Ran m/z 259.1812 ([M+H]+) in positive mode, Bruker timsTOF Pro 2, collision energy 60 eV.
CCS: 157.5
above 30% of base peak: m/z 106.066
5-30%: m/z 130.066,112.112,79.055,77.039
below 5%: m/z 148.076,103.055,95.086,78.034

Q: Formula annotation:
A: C16H22N2O
Q: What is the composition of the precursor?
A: C16H23N2O+
Q: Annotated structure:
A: CC(=O)Nc1ccccc1CN1C2CCCC1CC2
Q: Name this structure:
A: N-[2-({8-azabicyclo[3.2.1]octan-8-yl}methyl)phenyl]acetamide
